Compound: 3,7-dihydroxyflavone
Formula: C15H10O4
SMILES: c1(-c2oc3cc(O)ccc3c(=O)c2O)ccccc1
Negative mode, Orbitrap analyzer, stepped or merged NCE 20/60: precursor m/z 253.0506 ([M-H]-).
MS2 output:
 m/z (Th)  Height % annotation
=============================
  91.0186         3
  92.0264         3
 152.0628         2
 169.0656         3
 180.0578         6
 195.0448         9
 197.0605         5
 208.0527         9  C14H8O2-
 223.0399         5
 225.0556         2  C14H9O3-
 236.0477         3  C15H8O3-
 253.0506       100  C15H9O4-
